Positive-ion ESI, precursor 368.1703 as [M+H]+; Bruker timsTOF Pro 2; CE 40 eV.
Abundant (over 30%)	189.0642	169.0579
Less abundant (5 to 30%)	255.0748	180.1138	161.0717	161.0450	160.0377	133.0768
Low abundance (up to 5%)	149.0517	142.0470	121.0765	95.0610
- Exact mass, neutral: 367.1620
- Name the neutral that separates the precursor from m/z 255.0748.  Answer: C5H11N3
- Proposed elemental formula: C17H20F3N5O
- What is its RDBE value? 9
- Moieties: lactam, secondary amine, pyridine, pyrazole, trifluoromethyl
- Assigned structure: CN1C(=O)CC(CNCc2ncccc2C(F)(F)F)C1c1cnn(C)c1
